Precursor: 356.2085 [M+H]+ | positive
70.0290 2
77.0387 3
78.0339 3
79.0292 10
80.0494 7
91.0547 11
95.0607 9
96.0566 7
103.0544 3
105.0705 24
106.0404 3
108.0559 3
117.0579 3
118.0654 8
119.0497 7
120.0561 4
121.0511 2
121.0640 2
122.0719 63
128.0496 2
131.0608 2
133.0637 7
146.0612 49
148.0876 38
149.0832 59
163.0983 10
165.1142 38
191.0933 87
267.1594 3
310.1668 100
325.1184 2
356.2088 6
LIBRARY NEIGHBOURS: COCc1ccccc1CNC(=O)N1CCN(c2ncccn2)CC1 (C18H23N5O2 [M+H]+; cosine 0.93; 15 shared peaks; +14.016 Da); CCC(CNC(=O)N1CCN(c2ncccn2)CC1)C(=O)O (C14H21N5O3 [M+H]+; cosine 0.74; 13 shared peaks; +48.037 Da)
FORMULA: C19H25N5O2
NEUTRAL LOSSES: C2H6O (ethanol) to 310.1668
SMILES: CCOCc1ccccc1CNC(=O)N1CCN(c2ncccn2)CC1
INSTRUMENT: Bruker timsTOF Pro 2
COLLISION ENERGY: 20/40/60 eV combined
CCS: 187.8
